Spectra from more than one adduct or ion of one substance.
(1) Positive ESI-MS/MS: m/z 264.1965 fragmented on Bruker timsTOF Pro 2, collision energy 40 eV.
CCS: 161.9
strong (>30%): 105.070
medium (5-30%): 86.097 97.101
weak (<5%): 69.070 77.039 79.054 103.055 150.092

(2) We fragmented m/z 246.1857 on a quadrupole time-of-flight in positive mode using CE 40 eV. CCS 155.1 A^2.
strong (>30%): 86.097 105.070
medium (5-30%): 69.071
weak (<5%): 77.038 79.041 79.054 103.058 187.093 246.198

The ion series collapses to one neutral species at 263.1892 from 264.1965 as [M+H]+; 263.1890 from 246.1857 as [M+H-H2O]+.
1. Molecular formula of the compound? C16H25NO2
2. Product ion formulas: from the [M+H-H2O]+ precursor, 105.070 C8H9+, 86.097 C5H12N+, 69.071 C5H9+
3. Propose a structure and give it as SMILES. Cc1ccc(CC(=O)NC(CCO)C(C)(C)C)cc1
